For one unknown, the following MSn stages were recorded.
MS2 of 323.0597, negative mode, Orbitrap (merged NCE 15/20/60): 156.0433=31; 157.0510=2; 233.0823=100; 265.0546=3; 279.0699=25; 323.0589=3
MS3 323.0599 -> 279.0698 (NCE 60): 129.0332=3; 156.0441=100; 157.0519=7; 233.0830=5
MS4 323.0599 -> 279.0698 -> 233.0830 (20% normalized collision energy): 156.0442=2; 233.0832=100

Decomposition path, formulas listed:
C16H11N4O2S- -(CO2)-> C15H11N4S- -(CH2S)-> C14H9N4-
Adduct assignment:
[M-H]-
Candidate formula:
C16H12N4O2S
Candidate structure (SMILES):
O=C(O)CSc1nnc2n(-c3ccccc3)c3ccccc3n12
